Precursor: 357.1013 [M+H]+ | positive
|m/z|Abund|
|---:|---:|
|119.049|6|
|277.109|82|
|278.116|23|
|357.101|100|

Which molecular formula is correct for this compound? C17H16N4O3S
State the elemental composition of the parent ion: C17H17N4O3S+
Q: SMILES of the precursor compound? CS(=O)(=O)Cc1ccc(C(=O)Nc2cccc(-c3ncn[nH]3)c2)cc1
Instrument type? Orbitrap ID-X
Which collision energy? NCE 20
